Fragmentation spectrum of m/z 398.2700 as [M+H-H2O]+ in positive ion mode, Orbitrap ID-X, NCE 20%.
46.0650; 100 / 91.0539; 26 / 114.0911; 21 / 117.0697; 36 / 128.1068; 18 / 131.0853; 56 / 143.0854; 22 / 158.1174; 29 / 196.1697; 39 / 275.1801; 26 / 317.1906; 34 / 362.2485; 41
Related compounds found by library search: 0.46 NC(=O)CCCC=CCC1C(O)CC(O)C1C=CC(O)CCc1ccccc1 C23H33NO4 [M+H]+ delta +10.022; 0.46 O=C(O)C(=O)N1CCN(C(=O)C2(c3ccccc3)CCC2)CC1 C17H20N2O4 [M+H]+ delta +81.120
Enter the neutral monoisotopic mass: 415.2723
Formulas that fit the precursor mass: C25H37NO4 (+2.5 ppm), C19H39F2NO6 (-3.0 ppm), C15H36ClF2N9 (-4.2 ppm), C20H38ClN5O2 (+4.5 ppm); 17 CHNOPSFCl formulas within 5 ppm
Suggest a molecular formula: C25H37NO4
Index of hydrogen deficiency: 8
Q: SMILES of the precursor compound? N(CC)C(=O)CCCC=CCC1C(O)CC(O)C1C=CC(O)CCc1ccccc1
What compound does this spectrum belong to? Bimatoprost
